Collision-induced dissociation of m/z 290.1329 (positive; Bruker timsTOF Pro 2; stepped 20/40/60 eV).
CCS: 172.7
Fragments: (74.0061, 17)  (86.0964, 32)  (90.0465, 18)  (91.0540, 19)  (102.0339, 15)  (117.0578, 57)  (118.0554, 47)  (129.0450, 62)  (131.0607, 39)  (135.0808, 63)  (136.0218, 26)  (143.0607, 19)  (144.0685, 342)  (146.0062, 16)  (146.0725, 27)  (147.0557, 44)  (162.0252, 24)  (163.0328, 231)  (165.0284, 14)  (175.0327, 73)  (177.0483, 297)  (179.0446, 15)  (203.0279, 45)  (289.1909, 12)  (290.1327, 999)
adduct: [M+H]+
precursor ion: C15H20N3OS+
formula: C15H19N3OS
smiles: CC(C)C(C)NC(=O)CSc1ncnc2ccccc12
